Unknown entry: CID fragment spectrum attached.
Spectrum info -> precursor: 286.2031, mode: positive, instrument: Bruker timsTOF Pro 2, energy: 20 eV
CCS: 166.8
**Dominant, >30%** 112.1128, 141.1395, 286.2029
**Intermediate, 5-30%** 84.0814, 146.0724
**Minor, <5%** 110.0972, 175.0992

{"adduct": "[M+H]+", "neutral_mass": "285.1953", "precursor_ion": "C16H24N5+", "fragments": "146.0724 C8H8N3+, 141.1395 C8H17N2+, 112.1128 C7H14N+, 110.0972 C7H12N+, 84.0814 C5H10N+", "diagnostic_ions": "84.0814 = tetrahydropyridinium (piperidine type)", "formula": "C16H23N5", "rdbe": "8", "groups": "secondary amine, tertiary amine, benzene ring, piperidine", "smiles": "CC1CC(NCc2nncn2-c2ccccc2)CCN1C"}
